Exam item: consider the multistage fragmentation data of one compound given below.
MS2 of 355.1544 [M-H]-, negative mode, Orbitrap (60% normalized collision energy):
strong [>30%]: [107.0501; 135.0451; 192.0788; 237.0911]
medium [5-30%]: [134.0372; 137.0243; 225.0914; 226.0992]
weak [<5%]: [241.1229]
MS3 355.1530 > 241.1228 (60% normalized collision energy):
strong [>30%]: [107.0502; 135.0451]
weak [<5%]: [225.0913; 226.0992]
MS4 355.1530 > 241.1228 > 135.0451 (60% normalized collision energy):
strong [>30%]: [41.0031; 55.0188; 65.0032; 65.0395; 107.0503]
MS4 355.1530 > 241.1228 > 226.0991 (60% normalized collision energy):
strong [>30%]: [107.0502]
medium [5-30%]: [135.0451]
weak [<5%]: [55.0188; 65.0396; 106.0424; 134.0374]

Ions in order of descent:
C21H23O5- -(C5H6O3)-> C16H17O2- -(C8H10)-> C8H7O2-
C21H23O5- -(C5H6O3)-> C16H17O2- -(CH3)-> C15H14O2-
{"formula": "C21H24O5", "smiles": "COc1cc(CCc2ccccc2)c(C(=O)O)c2c1CC(C(C)(C)O)O2"}
